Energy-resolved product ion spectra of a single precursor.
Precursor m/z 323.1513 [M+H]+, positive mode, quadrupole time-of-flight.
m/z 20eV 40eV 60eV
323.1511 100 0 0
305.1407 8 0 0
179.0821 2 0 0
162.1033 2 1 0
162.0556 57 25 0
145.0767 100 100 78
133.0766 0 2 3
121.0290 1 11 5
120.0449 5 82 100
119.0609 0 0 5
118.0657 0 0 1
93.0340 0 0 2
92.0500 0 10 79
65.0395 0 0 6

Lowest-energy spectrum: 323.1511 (C18H19N4O2+) on top. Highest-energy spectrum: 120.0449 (C7H6NO+) on top.
- Determine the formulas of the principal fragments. 162.0556 C9H8NO2+, 145.0767 C9H9N2+, 120.0449 C7H6NO+, 92.0500 C6H6N+
- So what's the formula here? C18H18N4O2
- Propose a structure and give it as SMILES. CC(=O)Nc1ccc(C(=O)NCCc2nc3ccccc3[nH]2)cc1
- Name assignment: N-[2-(1H-1,3-benzodiazol-2-yl)ethyl]-4-acetamidobenzamide
